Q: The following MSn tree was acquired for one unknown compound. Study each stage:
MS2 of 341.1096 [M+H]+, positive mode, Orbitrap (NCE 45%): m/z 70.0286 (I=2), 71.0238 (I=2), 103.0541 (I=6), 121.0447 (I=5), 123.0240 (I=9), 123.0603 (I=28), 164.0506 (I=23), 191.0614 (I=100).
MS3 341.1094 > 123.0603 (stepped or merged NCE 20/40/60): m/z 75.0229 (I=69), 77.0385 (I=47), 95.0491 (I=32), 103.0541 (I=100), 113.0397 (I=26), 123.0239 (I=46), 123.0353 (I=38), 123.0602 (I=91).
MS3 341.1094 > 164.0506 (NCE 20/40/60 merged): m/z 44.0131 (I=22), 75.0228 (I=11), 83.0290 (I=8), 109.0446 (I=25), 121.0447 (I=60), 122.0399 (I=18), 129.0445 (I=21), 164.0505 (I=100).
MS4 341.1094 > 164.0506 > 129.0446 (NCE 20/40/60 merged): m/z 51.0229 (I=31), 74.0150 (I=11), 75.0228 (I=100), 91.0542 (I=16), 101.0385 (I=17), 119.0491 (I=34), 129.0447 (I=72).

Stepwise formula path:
C19H15F2N2O2+ -(C11H7FN2O2)-> C8H8F+
Empirical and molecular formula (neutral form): C19H14F2N2O2
Elucidated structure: n1(C(C)C(=O)c2ccc(F)cc2)cnc(-c2ccc(F)cc2)cc1=O
